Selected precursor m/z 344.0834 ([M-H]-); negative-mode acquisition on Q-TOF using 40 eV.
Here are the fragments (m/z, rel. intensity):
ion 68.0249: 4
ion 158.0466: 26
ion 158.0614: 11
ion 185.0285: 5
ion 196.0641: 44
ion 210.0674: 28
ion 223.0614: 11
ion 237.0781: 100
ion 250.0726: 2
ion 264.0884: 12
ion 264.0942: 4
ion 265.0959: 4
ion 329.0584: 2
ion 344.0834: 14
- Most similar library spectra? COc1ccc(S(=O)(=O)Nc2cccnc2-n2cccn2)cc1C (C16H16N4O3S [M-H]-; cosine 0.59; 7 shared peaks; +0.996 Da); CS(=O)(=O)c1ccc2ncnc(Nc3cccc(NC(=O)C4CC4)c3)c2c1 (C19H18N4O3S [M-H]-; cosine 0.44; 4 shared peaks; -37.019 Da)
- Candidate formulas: C8H21ClN7O2PS (+0.9 ppm), C11H18ClF2N3O5 (+1.1 ppm), C15H15N5O3S (+3.2 ppm), C14H17ClFN3O4 (+4.4 ppm), C16H16N3O4P (+8.2 ppm); 86 CHNOPSFCl formulas within 10 ppm
- Formula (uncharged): C15H15N5O3S
- Report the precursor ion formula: C15H14N5O3S-
- Interpreted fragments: 185.0285 C8H9O3S-, 158.0466 C7H4N5-, 68.0249 C2H2N3-
- IHD? 11
- Annotation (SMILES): COc1ccc(S(=O)(=O)Nc2cccnc2-n2cncn2)c(C)c1
